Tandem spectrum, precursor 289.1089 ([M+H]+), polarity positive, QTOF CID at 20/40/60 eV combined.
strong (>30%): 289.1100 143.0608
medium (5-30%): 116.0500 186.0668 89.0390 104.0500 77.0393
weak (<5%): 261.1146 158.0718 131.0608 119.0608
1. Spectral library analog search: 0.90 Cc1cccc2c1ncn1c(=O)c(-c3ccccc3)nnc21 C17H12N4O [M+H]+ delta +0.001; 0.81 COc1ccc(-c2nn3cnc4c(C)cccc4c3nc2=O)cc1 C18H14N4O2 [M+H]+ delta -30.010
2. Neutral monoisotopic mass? 288.1011
3. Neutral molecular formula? C17H12N4O
4. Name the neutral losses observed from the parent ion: CO (carbon monoxide) to 261.1146
5. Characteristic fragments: 77.0393 = phenyl
6. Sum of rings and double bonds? 14
7. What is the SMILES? Cc1ccc2ncn3nc(-c4ccccc4)c(=O)nc3c2c1
